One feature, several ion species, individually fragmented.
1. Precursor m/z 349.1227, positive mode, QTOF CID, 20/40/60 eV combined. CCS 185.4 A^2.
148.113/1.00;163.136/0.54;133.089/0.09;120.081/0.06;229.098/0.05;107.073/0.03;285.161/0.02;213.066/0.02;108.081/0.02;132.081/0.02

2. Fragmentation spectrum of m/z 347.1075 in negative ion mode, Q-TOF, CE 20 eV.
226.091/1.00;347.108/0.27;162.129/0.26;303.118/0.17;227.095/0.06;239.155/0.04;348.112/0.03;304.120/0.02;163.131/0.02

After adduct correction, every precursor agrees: 348.1154 from 349.1227 as [M+H]+; 348.1148 from 347.1075 as [M-H]-.
formula: C17H20N2O4S
fragments: from the [M-H]- precursor, 303.118 C16H19N2O2S-; 226.091 C11H16NO2S-; 162.129 C11H16N-
smiles: CN(c1ccc(C(C)(C)C)cc1)S(=O)(=O)c1cc(C(=O)O)ccn1
